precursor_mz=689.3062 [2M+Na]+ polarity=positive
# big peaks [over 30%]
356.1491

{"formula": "C19H19N5O", "rdbe": "13", "instrument": "Bruker timsTOF Pro 2", "collision_energy": "20 eV", "ccs": "278.0"}
